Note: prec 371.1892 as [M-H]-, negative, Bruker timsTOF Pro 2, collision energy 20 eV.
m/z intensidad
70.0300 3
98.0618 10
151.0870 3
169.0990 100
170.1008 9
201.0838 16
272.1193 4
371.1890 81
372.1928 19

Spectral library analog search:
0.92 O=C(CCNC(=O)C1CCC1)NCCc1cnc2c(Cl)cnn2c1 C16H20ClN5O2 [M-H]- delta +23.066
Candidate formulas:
C14H33ClN4O3S (+0.8 ppm), C20H25FN4O2 (+0.9 ppm), C10H23F3N10O2 (+1.9 ppm), C17H31F3O3S (+5.0 ppm), C15H23F3N8 (-8.9 ppm); 63 CHNOPSFCl formulas within 10 ppm
Elemental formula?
C20H25FN4O2
Label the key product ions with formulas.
201.0838 C12H10FN2-; 169.0990 C8H13N2O2-; 98.0618 C5H8NO-
Structure, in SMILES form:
Cc1c(C(C)NC(=O)CCNC(=O)C2CC2C)cnn1-c1ccc(F)cc1
